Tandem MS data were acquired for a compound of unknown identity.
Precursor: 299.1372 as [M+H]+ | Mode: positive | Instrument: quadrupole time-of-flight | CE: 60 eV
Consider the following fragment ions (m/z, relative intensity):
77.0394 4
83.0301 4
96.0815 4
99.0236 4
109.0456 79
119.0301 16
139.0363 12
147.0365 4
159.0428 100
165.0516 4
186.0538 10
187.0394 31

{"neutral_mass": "298.1293", "precursor_ion": "C15H18F3N2O+", "formula": "C15H17F3N2O", "groups": "amide, primary amine, benzene ring, pyrrolidine, trifluoromethyl", "smiles": "Cc1ccc(C(=O)N2CC3CC2(CN)C3)cc1C(F)(F)F", "name": "1-{2-[4-methyl-3-(trifluoromethyl)benzoyl]-2-azabicyclo[2.1.1]hexan-1-yl}methanamine"}
